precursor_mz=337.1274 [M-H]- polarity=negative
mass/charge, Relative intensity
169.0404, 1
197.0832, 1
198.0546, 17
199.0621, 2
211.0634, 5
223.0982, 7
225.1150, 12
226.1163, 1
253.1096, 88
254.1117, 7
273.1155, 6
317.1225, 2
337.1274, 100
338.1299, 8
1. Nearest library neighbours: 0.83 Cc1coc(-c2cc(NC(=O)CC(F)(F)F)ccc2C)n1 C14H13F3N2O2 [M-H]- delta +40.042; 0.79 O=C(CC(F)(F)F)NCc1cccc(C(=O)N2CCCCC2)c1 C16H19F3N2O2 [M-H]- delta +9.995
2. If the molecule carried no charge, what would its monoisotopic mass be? 338.1354
3. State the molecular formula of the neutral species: C16H17F3N4O
4. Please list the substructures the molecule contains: amide, benzene ring, trifluoromethyl
5. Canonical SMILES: O=C(CC(F)(F)F)Nc1cccc(-c2nnc3n2CCCCC3)c1
6. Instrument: Bruker timsTOF Pro 2
7. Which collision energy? stepped 20/40/60 eV
8. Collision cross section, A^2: 188.4
